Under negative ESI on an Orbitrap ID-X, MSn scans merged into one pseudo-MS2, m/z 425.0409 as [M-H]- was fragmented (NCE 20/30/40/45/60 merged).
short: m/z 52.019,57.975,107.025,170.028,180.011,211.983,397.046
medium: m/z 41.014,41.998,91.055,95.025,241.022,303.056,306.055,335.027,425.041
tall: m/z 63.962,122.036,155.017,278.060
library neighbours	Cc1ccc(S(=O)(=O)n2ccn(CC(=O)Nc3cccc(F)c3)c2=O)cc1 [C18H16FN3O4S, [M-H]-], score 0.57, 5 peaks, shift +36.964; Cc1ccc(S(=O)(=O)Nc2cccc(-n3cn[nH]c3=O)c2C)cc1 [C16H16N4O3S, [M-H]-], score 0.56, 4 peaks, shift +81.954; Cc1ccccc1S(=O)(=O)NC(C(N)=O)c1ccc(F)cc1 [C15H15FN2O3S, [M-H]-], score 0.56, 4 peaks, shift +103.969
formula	C16H18N4O4S3
precursor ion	C16H17N4O4S3-
name	N-[5-(ETHYLSULFANYL)-1,3,4-THIADIAZOL-2-YL]-1-(4-METHYLBENZENESULFONYL)-5-OXOPYRROLIDINE-2-CARBOXAMIDE
smiles	CCSc1nnc(NC(=O)C2CCC(=O)N2S(=O)(=O)c2ccc(C)cc2)s1
